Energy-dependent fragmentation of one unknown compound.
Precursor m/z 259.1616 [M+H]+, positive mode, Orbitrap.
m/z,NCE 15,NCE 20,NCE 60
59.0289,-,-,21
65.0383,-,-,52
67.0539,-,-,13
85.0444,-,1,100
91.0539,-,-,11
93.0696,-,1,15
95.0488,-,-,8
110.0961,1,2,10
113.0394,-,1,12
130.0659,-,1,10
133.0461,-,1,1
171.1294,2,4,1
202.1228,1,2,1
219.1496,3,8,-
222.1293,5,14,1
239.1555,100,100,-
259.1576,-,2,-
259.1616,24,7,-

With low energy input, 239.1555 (C13H20FN2O+) is the prominent product ion; with high energy input, 85.0444 (C5H6F+) is.
Major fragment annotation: 239.1555 C13H20FN2O+, 222.1293 C13H17FNO+, 113.0394 C6H6FO+, 110.0961 C7H12N+, 93.0696 C7H9+, 91.0539 C7H7+, 85.0444 C5H6F+, 67.0539 C5H7+. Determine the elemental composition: C13H20F2N2O. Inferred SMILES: CC(F)(F)C1(C(=O)N2CC3CCCC3(N)C2)CC1.
